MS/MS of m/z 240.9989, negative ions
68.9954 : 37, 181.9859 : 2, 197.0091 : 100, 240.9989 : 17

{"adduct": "[M-H]-", "candidate_formulas": "C9H6O8 (-0.4 ppm), C5H11ClN4OS2 (-0.4 ppm), C7H8F2O5S (+0.5 ppm), C9H5F2N2O2P (+2.1 ppm), C7H6ClF3N2O2 (-3.4 ppm); 12 CHNOPSFCl formulas within 5 ppm", "formula": "C7H6ClF3N2O2", "fragments": "197.0091 C6H5ClF3N2-, 68.9954 CF3-", "smiles": "Cc1c(Cl)c(C(F)(F)F)nn1CC(=O)O", "instrument": "Orbitrap ID-X, MSn scans merged into one pseudo-MS2", "collision_energy": "NCE 15/20/40/60 merged"}
